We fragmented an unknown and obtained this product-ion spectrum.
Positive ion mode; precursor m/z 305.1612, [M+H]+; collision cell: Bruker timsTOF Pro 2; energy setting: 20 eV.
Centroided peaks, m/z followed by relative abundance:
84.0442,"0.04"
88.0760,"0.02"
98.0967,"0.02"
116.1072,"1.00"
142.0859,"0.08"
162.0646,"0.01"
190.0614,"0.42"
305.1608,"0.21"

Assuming [M+H]+, what neutral mass results? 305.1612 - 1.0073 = 304.1539 Da.
Formula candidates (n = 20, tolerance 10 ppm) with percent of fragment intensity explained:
C15H20N4O3 +1.3 ppm, 100%
C10H21ClN8O +4.1 ppm, 99%
C13H25N2O4P -4.2 ppm, 100%
C14H25ClN2O3 -4.8 ppm, 99%
C13H19F3N4O +9.3 ppm, 99%
Coverage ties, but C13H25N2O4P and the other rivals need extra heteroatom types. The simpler C15H20N4O3 is right (+1.3 ppm; RDBE 8).
My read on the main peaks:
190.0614 C9H8N3O2+, loss of C6H13NO
142.0859 C7H12NO2+, loss of C8H9N3O
116.1072 C6H14NO+, loss of C9H7N3O2
84.0442 C4H6NO+, loss of C11H15N3O2
Putative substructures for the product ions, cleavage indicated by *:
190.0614 *C(=O)Nc1cn(C)nc1-c1ccco1
142.0859 *C(=O)N1CCCOCC1C
116.1072 *N1CCCOCC1C
Final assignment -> N-[3-(furan-2-yl)-1-methyl-1H-pyrazol-4-yl]-3-methyl-1,4-oxazepane-4-carboxamide, C15H20N4O3, CC1COCCCN1C(=O)Nc1cn(C)nc1-c1ccco1
